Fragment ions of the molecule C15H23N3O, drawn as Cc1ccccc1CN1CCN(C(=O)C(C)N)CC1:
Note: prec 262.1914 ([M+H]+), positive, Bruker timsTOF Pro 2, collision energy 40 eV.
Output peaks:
          mz       height        label
    105.0702          100        C8H9+
     79.0544           10        C6H7+
     77.0391            8        C6H5+
    103.0545            5        C8H7+
